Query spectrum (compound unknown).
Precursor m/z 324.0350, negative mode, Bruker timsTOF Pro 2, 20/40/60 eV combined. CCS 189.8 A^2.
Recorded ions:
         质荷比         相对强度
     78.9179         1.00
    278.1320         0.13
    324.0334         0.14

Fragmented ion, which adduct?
[M-H]-
Candidate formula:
C13H16BrN3O2
SMILES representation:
CCC(=O)N1CCC(NC(=O)c2ccncc2Br)C1
